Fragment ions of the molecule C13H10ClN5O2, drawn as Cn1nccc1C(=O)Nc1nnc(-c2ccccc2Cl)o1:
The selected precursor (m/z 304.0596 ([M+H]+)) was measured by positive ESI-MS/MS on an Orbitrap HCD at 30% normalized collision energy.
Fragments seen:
big peaks, over 30%: 109.0395 [C5H5N2O+] | mid-size peaks, 5 to 30%: 153.0214 [C7H6ClN2+] / 152.0455 | small peaks, up to 5%: 304.0610 [C13H11ClN5O2+] / 179.0010 [C8H4ClN2O+]
